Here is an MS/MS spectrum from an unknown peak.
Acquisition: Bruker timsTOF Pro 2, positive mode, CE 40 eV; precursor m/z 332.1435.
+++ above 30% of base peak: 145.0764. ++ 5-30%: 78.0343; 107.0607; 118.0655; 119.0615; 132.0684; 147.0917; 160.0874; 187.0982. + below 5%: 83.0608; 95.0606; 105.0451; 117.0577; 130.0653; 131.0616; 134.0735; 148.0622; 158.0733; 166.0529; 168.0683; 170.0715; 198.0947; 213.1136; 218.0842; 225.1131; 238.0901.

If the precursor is [M+H]+, then M = 332.1435 - 1.0073 = 331.1362 Da.
55 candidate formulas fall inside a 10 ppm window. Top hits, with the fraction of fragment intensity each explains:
C14H22FN3O3S -1.1 ppm, 99%
C15H15F2N7 +1.6 ppm, 99%
C17H21N3O2S +2.3 ppm, 99%
Parsimony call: C15H15F2N7 (+1.6 ppm, RDBE 11) beats C17H21N3O2S, which covers the fragments equally but needs more heteroatom kinds.
Explaining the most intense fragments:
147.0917 C9H11N2+, loss of C6H5F2N5
145.0764 C9H9N2+, loss of C6H7F2N5
119.0615 C7H7N2+, loss of C8H9F2N5
107.0607 C6H7N2+, loss of C9H9F2N5
78.0343 C5H4N+, loss of C10H12F2N6
Structure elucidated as C(F)(F)c1nnc2ccc(NC3CCN(c4ccccn4)C3)nn12; its formula is C15H15F2N7.
Stereochemistry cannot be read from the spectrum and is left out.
